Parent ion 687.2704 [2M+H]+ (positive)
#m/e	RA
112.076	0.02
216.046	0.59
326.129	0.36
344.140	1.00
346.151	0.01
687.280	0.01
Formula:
C18H18FN3O3
Best-matching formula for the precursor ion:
C36H37F2N6O6+
Write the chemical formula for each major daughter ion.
344.140 C18H19FN3O3+; 326.129 C18H17FN3O2+; 216.046 C12H7FNO2+
Which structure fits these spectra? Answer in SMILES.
O=C1CCCC(CNC(=O)c2ccc(Oc3ccccc3F)nc2)N1
Instrument:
Bruker timsTOF Pro 2
Which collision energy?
20/40/60 eV combined
Collision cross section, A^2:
236.7
